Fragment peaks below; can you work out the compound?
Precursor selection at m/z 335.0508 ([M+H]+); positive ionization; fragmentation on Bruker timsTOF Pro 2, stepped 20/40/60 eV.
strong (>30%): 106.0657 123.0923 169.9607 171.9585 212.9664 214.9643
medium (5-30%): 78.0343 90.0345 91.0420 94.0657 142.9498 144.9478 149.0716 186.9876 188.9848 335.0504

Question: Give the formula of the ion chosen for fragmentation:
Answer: C14H16BrN4O+
Question: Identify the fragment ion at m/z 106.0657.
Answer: C7H8N+
Question: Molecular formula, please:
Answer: C14H15BrN4O
Question: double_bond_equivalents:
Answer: 9
Question: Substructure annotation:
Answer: urea, pyridine, aryl bromide
Question: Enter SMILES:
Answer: c1ccnc(CCNC(=O)Nc2ccc(Br)c(C)n2)c1
Question: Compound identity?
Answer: 3-(5-bromo-6-methylpyridin-2-yl)-1-[2-(pyridin-2-yl)ethyl]urea
